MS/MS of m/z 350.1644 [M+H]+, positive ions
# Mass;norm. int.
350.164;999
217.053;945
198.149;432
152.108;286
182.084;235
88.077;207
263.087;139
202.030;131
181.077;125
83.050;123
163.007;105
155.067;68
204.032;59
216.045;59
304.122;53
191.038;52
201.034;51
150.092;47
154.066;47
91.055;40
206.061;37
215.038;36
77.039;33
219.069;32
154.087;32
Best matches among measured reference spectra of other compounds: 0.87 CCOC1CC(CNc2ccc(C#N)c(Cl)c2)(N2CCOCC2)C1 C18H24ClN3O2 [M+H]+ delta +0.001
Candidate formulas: C8H25ClFN9OS (-1.2 ppm), C15H27NO6S (+3.5 ppm), C18H24ClN3O2 (+4.1 ppm), C16H20FN5O3 (+6.0 ppm), C13H22ClF2N7 (-6.3 ppm); 51 CHNOPSFCl formulas within 10 ppm
Identify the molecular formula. C18H24ClN3O2
Can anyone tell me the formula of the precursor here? C18H25ClN3O2+
Peak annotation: 217.053 C12H10ClN2+, 198.149 C11H20NO2+, 152.108 C9H14NO+
Translate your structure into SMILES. N1(C2(CNc3cc(Cl)ccc3C#N)CC(OCC)C2)CCOCC1
Instrument: Bruker timsTOF Pro 2
Collision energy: stepped 20/40/60 eV
CCS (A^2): 183.8
